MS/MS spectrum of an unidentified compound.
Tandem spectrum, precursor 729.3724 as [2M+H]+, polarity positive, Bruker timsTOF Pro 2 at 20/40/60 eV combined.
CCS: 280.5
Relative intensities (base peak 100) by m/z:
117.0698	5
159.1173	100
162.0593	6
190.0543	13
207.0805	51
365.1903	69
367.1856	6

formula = C19H28N2O3S
rdbe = 7
smiles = CC1(C)CCC(NC(=O)C2CCN(S(C)(=O)=O)CC2)c2ccccc21
